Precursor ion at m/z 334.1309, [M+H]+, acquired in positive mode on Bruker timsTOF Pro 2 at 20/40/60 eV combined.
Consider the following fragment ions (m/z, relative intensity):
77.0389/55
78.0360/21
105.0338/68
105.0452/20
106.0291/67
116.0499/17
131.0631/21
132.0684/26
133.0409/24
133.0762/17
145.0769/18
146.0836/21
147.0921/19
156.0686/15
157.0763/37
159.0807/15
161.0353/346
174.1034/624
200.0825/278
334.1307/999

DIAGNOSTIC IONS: 77.0389 = phenyl
FORMULA: C18H15N5O2
RDBE: 14
GROUPS: amide; benzene ring; furan; imidazole; pyrazole
SMILES: Cn1ccnc1-c1cccc(NC(=O)c2cc(-c3ccco3)[nH]n2)c1
NAME: 5-(furan-2-yl)-N-[3-(1-methyl-1H-imidazol-2-yl)phenyl]-1H-pyrazole-3-carboxamide
